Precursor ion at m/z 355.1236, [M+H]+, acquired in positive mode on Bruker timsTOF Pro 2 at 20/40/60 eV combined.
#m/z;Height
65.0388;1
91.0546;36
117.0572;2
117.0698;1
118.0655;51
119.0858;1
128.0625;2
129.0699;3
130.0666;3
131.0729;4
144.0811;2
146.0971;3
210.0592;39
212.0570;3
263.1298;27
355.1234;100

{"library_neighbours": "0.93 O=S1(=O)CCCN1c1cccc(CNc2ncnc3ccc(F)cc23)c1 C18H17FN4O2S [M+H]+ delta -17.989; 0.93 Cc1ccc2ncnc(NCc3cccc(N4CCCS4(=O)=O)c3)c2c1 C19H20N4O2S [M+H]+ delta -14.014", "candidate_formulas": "C13H21F3N4S2 (+1.0 ppm), C10H22F4N4OS2 (-2.2 ppm), C15H17ClF2N6 (-2.3 ppm), C18H18N4O2S (+3.6 ppm), C18H21F2O3P (-9.4 ppm); 94 CHNOPSFCl formulas within 10 ppm", "formula": "C18H18N4O2S", "fragments": "263.1298 C16H15N4+, 210.0592 C10H12NO2S+, 131.0729 C9H9N+, 118.0655 C8H8N+, 91.0546 C7H7+", "groups": "aniline nitrogen; sulfonamide; benzene ring; pyrimidine", "smiles": "c1cc(CNc2ncnc3ccccc23)cc(N2CCCS2(=O)=O)c1"}
